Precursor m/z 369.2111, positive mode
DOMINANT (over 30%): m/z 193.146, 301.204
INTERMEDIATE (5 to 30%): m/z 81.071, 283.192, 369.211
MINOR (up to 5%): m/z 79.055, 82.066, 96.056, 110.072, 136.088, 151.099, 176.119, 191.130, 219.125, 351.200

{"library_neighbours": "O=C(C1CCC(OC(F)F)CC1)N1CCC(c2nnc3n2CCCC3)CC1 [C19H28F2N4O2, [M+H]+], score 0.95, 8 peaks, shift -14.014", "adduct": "[M+H]+", "formula": "C18H26F2N4O2", "fragments": "283.192 C17H23N4+; 82.066 C5H8N+; 81.071 C6H9+", "smiles": "O=C(C1CCC(OC(F)F)CC1)N1CCC(c2nncn2C2CC2)CC1", "name": "4-(4-cyclopropyl-4H-1,2,4-triazol-3-yl)-1-[(1r,4r)-4-(difluoromethoxy)cyclohexanecarbonyl]piperidine", "instrument": "Bruker timsTOF Pro 2", "collision_energy": "stepped 20/40/60 eV", "ccs": "190.2"}
